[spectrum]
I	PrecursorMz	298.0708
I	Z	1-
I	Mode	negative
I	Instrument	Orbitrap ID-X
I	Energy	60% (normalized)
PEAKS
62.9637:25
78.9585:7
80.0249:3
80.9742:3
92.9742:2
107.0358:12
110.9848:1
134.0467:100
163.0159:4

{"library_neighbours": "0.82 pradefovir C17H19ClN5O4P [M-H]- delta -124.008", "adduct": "[M-H]-", "formula": "C10H14N5O4P", "fragments": "163.0159 C5H8O4P-, 134.0467 C5H4N5-, 78.9585 O3P-, 62.9637 O2P-", "rdbe": "7", "class": "Organoheterocyclic compounds > Imidazopyrimidines > Purines and purine derivatives", "smiles": "Nc1ncc2ncn(CC3(OCP(=O)(O)O)CC3)c2n1", "name": "Besifovir"}
